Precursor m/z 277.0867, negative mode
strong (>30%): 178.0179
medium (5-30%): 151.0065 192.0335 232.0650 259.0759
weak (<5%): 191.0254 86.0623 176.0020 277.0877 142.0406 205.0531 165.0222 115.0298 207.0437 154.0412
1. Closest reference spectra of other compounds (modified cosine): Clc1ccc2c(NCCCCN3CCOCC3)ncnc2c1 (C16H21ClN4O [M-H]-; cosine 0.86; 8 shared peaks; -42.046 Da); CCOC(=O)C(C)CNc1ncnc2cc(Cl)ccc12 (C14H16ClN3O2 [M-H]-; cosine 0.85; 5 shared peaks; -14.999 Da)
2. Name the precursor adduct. [M-H]-
3. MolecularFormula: C13H15ClN4O
4. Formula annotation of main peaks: 259.0759 C13H12ClN4-, 232.0650 C12H11ClN3-, 192.0335 C9H7ClN3-, 178.0179 C8H5ClN3-, 86.0623 C4H8NO-
5. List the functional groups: amide; benzene ring; pyrimidine; aryl chloride
6. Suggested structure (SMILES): CC(C)(CNc1ncnc2cc(Cl)ccc12)C(N)=O
7. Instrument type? Bruker timsTOF Pro 2
8. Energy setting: 40 eV
9. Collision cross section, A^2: 163.0
